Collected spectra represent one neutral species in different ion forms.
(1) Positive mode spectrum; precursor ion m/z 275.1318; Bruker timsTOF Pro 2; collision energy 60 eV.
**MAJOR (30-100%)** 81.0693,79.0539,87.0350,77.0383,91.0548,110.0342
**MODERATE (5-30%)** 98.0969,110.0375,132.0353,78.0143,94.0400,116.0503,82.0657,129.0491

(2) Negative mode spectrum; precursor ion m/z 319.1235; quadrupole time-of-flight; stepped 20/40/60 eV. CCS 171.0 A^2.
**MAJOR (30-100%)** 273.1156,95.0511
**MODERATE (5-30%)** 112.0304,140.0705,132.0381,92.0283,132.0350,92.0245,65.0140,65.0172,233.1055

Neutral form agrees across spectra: 274.1245 from 275.1318 as [M+H]+; 274.1253 from 319.1235 as [M+HCOO]-.
Question: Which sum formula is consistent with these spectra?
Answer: C11H16F2N4O2
Question: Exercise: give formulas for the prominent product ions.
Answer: from the [M+HCOO]- precursor, 273.1156 C11H15F2N4O2-; 140.0705 C7H10NO2-; 132.0381 C4H4F2N3-; 112.0304 C4H3FN3-; 92.0245 C4H2N3-
Question: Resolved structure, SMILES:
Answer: O=C(NCC1CCCC1O)Nc1cnn(C(F)F)c1
Question: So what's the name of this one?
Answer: 1-[1-(difluoromethyl)-1H-pyrazol-4-yl]-3-{[(1R,2S)-2-hydroxycyclopentyl]methyl}urea
